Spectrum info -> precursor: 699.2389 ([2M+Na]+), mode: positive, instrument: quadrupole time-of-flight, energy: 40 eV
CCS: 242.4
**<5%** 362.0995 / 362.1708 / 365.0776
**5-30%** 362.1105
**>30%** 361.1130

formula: C17H17F3N2O2
